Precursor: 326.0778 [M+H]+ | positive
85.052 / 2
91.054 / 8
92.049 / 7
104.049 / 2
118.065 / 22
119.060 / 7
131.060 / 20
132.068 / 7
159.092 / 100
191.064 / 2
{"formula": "C17H15N3S2", "smiles": "c1ccc2nc(SCc3nc4ccccc4n3CC)sc2c1", "instrument": "Orbitrap ID-X", "collision_energy": "60% (normalized)"}
